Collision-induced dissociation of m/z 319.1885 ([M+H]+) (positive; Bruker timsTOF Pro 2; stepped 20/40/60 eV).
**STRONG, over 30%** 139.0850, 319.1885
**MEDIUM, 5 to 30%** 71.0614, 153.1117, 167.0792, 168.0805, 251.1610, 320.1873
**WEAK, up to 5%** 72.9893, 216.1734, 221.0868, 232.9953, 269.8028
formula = C15H22N6O2
smiles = CCc1noc(CCCC(=O)N2CCCC(n3cncn3)C2)n1
